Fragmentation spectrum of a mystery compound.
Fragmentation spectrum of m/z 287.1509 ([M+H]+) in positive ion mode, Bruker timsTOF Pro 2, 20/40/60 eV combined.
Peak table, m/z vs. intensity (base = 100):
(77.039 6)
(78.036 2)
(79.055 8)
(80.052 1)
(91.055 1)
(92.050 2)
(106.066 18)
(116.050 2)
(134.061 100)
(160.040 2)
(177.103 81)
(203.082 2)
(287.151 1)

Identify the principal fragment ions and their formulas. 177.103 C10H13N2O+; 134.061 C8H8NO+; 106.066 C7H8N+; 79.055 C6H7+; 77.039 C6H5+
Can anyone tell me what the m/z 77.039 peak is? C6H5+
Which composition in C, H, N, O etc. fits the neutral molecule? C15H18N4O2
Unsaturation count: 9
Predicted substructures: amide; tertiary amine; benzene ring
Which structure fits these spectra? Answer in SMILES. O=C(N)c1cccc(CN(C)Cc2nnc(C3CC3)o2)c1
Identity: 3-({[(5-cyclopropyl-1,3,4-oxadiazol-2-yl)methyl](methyl)amino}methyl)benzamide
